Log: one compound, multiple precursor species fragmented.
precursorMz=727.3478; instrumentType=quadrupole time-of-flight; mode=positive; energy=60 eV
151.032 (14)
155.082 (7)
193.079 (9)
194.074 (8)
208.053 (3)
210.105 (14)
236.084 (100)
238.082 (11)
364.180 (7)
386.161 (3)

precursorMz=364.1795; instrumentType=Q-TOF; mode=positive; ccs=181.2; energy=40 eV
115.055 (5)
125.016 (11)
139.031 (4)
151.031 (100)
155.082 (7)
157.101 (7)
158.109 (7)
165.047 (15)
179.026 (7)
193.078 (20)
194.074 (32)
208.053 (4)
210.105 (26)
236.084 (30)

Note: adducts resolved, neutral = 363.1703 from 727.3478 as [2M+H]+, 363.1722 from 364.1795 as [M+H]+.
{"formula": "C19H26ClN3O2", "fragments": "from the [2M+H]+ precursor, 236.084 C13H15ClNO+, 210.105 C12H17ClN+, 194.074 C11H13ClN+, 193.079 C12H14Cl+, 151.032 C9H8Cl+", "smiles": "CN1CC(CNC(=O)N2CCC(C)(c3cccc(Cl)c3)CC2)CC1=O", "name": "4-(3-chlorophenyl)-4-methyl-N-[(1-methyl-5-oxopyrrolidin-3-yl)methyl]piperidine-1-carboxamide"}
